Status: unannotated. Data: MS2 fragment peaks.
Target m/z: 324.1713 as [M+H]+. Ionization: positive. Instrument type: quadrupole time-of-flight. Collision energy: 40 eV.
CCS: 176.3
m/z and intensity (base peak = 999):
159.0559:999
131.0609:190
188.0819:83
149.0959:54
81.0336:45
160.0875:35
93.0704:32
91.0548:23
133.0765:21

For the [M+H]+ case the neutral comes to 324.1713 - 1.0073 = 323.1640 Da.
10 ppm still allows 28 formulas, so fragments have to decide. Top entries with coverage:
C12H21N9S -0.1 ppm, 100%
C16H22FN3O3 -1.5 ppm, 100%
C19H21N3O2 +2.0 ppm, 100%
C14H22ClN7 +4.6 ppm, 100%
C14H19F2N7 -9.2 ppm, 100%
Coverage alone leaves C19H21N3O2 and C12H21N9S tied. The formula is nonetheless C19H21N3O2 (+2.0 ppm, RDBE 11).
Can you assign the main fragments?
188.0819 C10H10N3O+, loss of C9H12O
159.0559 C9H7N2O+, loss of C10H15NO
149.0959 C10H13O+, loss of C9H9N3O
131.0609 C8H7N2+, loss of C11H15NO2
81.0336 C5H5O+, loss of C14H17N3O
Parts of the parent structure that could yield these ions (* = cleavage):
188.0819 *CN(*)Cc1cc(=O)n2ccccc2n1
159.0559 *Cc1cc(=O)n2ccccc2n1
149.0959 *CCC(C)CC(*)c1ccco1
81.0336 *C(*)c1ccco1
Pretty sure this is CC1CCN(Cc2cc(=O)n3ccccc3n2)C(c2ccco2)C1 - formula checks out as C19H21N3O2.
